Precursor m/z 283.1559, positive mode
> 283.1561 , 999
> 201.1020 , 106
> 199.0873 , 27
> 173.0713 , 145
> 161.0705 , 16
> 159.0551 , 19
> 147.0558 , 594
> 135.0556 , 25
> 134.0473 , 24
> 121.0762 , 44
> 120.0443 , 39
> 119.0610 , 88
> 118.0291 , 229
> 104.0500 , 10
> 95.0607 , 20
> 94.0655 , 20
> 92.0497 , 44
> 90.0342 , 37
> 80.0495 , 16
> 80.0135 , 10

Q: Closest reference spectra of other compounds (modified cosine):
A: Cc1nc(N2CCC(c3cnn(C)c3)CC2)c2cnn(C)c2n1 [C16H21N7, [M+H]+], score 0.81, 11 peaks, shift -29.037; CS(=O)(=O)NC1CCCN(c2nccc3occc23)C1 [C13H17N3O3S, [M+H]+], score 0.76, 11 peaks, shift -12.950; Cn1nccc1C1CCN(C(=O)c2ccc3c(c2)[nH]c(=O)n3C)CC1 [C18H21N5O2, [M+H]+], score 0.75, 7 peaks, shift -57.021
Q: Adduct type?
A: [M+H]+
Q: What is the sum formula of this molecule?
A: C16H18N4O
Q: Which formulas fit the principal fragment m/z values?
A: 173.0713 C10H9N2O+; 147.0558 C8H7N2O+; 118.0291 C7H4NO+
Q: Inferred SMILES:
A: Cc1n[nH]cc1C1CCN(c2nccc3occc23)CC1
Q: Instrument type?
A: Bruker timsTOF Pro 2
Q: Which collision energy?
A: stepped 20/40/60 eV
Q: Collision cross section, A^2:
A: 169.2
